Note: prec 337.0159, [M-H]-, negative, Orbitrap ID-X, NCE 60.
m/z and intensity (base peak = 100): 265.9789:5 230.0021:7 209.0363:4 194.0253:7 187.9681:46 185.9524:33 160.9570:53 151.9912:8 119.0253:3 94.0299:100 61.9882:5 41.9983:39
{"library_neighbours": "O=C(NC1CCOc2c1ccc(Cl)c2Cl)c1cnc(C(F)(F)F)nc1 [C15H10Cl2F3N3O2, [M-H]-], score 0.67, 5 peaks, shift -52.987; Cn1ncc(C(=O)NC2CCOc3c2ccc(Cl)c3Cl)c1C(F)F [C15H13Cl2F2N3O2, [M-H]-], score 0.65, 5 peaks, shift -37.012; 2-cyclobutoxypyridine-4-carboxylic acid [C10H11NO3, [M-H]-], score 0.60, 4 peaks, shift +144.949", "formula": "C15H12Cl2N2O3", "fragments": "187.9681 C7H4Cl2NO-; 185.9524 C7H2Cl2NO-; 160.9570 C6H3Cl2O-; 151.9912 C7H3ClNO-; 119.0253 C6H3N2O-; 94.0299 C5H4NO-; 41.9983 CNO-", "rdbe": "10", "groups": "amide; benzene ring; pyridine; aryl chloride", "smiles": "O=C(NC1CCOc2c1ccc(Cl)c2Cl)c1cccc(=O)[nH]1", "name": "N-(7,8-dichloro-3,4-dihydro-2H-1-benzopyran-4-yl)-6-oxo-1,6-dihydropyridine-2-carboxamide"}
